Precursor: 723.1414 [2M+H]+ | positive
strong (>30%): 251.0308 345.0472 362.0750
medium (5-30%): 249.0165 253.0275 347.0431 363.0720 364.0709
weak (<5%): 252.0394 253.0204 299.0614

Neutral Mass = 361.0667
Formula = C15H15N5O2S2
Precursor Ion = C30H31N10O4S4+
Groups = amide, thioether, thiophene, pyrazole, pyrimidine
Smiles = NC(=O)c1cnn(CCc2nc3sc4c(c3c(=O)[nH]2)CCSC4)c1
Instrument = Bruker timsTOF Pro 2
Collision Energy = 20/40/60 eV combined
Ccs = 237.5
